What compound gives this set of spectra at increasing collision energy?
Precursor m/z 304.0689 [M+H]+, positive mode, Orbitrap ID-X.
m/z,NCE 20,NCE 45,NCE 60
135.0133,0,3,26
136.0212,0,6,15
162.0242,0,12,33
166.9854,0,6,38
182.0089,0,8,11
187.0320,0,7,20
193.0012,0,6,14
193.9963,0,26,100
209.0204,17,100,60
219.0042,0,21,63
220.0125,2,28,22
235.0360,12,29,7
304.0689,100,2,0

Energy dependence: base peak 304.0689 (C13H14N5S2+) at low CE -> 193.9963 (C8H6N2S2+) at high CE.
Fragments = 235.0360 C11H11N2S2+; 220.0125 C10H8N2S2+; 219.0042 C10H7N2S2+; 209.0204 C9H9N2S2+; 193.9963 C8H6N2S2+; 193.0012 C9H7NS2+; 187.0320 C10H7N2S+; 182.0089 C8H8NS2+
Formula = C13H13N5S2
Smiles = CSc1cccc2sc(N3CC(n4nccn4)C3)nc12
